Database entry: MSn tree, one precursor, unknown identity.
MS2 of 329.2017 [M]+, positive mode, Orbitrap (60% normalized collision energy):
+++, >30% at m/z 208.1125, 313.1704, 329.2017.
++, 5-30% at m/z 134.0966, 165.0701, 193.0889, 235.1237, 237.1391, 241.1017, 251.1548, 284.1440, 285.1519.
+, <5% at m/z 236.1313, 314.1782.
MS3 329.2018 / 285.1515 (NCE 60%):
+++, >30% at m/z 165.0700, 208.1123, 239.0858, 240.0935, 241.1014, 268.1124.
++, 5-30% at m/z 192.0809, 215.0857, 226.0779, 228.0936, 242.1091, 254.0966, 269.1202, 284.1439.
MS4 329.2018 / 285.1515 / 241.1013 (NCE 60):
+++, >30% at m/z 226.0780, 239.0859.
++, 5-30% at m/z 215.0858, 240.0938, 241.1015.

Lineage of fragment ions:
C23H25N2+, minus C2H6N gives C21H19N+, minus C2H6N gives C19H13+
Question: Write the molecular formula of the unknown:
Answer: C23H25N2+
Question: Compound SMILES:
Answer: CN(C)c1ccc(C(=C2C=CC(=[N+](C)C)C=C2)c2ccccc2)cc1
Question: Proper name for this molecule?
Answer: Malachite green cation
